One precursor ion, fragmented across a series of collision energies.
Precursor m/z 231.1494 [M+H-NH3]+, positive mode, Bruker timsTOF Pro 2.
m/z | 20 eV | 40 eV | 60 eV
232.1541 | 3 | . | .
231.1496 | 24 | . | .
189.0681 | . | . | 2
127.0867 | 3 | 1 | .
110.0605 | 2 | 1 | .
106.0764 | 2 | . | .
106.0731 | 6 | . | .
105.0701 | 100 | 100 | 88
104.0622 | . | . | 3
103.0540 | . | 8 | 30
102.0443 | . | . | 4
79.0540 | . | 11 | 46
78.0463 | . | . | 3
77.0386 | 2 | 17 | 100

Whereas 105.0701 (C8H9+) is the most intense fragment under gentle conditions, 77.0386 (C6H5+) prevails under harsh ones.
Question: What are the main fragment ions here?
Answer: 105.0701 C8H9+; 103.0540 C8H7+; 79.0540 C6H7+; 77.0386 C6H5+
Question: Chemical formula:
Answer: C14H21N3O
Question: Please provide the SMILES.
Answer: Cc1ccccc1CNC1CCN(C(N)=O)CC1
